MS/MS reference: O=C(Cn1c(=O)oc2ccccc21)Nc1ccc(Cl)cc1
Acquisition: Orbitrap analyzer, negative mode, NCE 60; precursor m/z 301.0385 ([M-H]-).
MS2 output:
  150.0108=11%
  148.0397=4%
  134.0241=11%
  120.0448=100%
  118.0292=21%
  93.0339=4%
